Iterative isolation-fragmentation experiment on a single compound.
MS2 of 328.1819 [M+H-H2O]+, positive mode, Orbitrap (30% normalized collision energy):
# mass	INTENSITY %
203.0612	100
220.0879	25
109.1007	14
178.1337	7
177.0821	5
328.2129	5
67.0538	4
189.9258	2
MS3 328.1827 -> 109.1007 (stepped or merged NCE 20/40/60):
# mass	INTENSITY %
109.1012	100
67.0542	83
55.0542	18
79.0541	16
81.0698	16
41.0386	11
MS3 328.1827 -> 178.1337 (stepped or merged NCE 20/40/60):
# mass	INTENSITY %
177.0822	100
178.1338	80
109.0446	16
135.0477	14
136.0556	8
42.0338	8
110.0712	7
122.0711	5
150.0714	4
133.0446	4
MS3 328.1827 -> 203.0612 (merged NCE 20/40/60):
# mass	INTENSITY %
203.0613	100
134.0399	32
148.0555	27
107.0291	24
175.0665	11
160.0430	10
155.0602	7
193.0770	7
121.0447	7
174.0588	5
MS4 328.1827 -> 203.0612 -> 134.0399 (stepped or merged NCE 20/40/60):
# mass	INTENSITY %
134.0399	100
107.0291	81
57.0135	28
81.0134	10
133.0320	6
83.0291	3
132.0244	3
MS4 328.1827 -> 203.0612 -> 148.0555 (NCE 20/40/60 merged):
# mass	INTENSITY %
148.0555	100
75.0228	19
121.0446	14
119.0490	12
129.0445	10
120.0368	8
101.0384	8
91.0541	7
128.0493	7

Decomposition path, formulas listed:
C19H23FN3O+ -(C11H10FN3O)-> C8H13+
C19H23FN3O+ -(C8H15N)-> C11H8FN2O+ -(C3H3NO)-> C8H5FN+
C19H23FN3O+ -(C8H15N)-> C11H8FN2O+ -(C2HNO)-> C9H7FN+
{"formula": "C19H24FN3O2", "smiles": "Cn1cc(-c2ccc(F)c(C(=O)NCC3(C)CCCCC3O)c2)cn1", "name": "2-fluoro-N-[(2-hydroxy-1-methylcyclohexyl)methyl]-5-(1-methyl-1H-pyrazol-4-yl)benzamide"}
